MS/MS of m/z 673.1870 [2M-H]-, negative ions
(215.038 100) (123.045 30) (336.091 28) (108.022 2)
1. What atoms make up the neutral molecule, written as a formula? C16H19NO5S
2. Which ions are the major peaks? 336.091 C16H18NO5S-, 215.038 C9H11O4S-, 123.045 C7H7O2-
3. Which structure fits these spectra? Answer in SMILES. COc1ccc(OCCS(=O)(=O)N(C)c2ccc(O)cc2)cc1
4. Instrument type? Bruker timsTOF Pro 2
5. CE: 20 eV
6. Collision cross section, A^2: 247.3
